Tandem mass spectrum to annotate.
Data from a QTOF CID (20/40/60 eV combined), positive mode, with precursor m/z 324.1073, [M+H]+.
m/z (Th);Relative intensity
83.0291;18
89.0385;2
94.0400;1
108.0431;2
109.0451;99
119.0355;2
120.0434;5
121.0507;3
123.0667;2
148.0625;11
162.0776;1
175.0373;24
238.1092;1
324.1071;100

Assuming [M+H]+, subtracting the adduct gives 324.1073 - 1.0073 = 323.1000 Da for the neutral.
54 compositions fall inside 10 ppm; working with C14H12F3N5O (+1.9 ppm; RDBE 10).
Diagnostic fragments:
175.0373 C8H6F3O+, loss of C6H7N5
121.0507 C5H5N4+, loss of C9H8F3NO
Conclusion: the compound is C(F)(F)(F)Oc1ccccc1CN(C)c1ncnc2nc[nH]c12, formula C14H12F3N5O.
